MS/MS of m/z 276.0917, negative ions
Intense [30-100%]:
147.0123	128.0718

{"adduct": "[M-H]-", "formula": "C11H19NO5S", "precursor_ion": "C11H18NO5S-", "smiles": "CC(C)S(=O)(=O)CC(=O)N1CCCC1(C)C(=O)O", "instrument": "Bruker timsTOF Pro 2", "collision_energy": "20 eV", "ccs": "161.7"}
